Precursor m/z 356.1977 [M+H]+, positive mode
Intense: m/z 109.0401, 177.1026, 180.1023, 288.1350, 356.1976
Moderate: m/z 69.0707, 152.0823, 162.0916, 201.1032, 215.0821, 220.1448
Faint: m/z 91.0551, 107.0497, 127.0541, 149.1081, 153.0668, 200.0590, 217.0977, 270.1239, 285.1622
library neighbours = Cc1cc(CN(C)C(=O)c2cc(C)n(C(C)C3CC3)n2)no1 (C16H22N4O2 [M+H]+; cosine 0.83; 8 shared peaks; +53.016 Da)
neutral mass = 355.1896
formula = C20H25N3O3
fragments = 288.1350 C15H18N3O3+; 215.0821 C12H11N2O2+; 180.1023 C10H14NO2+; 177.1026 C10H13N2O+; 109.0401 C5H5N2O+
smiles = Cc1cc(C(=O)N2CCOC(c3cccc(O)c3)C2)nn1C(C)C1CC1
name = 3-{4-[1-(1-cyclopropylethyl)-5-methyl-1H-pyrazole-3-carbonyl]morpholin-2-yl}phenol
instrument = Bruker timsTOF Pro 2
collision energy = 20/40/60 eV combined
ccs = 192.6
